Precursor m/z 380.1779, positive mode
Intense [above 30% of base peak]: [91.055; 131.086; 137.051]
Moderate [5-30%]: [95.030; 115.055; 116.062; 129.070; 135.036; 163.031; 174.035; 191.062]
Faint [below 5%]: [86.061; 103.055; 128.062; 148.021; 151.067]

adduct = [M+H]+
formula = C22H22FN3O2
fragments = 174.035 C10H5FNO+, 163.031 C8H4FN2O+, 137.051 C7H6FN2+, 131.086 C10H11+, 129.070 C10H9+, 115.055 C9H7+, 95.030 C6H4F+, 91.055 C7H7+
diagnostic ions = 91.055 = benzyl/tropylium
groups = amide; benzene ring; aryl fluoride
name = 1-(2-benzylazetidin-1-yl)-4-[3-(4-fluorophenyl)-1,2,4-oxadiazol-5-yl]butan-1-one
smiles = O=C(CCCc1nc(-c2ccc(F)cc2)no1)N1CCC1Cc1ccccc1
instrument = Bruker timsTOF Pro 2
collision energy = 60 eV
ccs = 191.1
